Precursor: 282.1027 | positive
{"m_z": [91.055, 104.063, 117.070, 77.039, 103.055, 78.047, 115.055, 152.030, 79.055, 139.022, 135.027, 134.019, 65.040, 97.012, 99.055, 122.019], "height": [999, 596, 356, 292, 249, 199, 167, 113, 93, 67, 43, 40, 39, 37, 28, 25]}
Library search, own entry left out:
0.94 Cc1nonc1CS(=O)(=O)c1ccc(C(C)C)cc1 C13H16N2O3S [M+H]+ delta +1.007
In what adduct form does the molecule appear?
[M+H]+
Possible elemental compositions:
C11H15N5O2S (+2.8 ppm), C8H13F2N5O4 (+6.6 ppm), C8H19N5O2S2 (-9.2 ppm), C14H17FNO2P (-9.5 ppm); 24 CHNOPSFCl formulas within 10 ppm
Candidate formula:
C11H15N5O2S
Annotated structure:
CC(C)c1ccc(S(=O)(=O)Nc2nnn(C)n2)cc1
Q: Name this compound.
N-(2-methyl-2H-1,2,3,4-tetrazol-5-yl)-4-(propan-2-yl)benzene-1-sulfonamide
MS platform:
Bruker timsTOF Pro 2
Energy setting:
60 eV
Collision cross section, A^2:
166.6
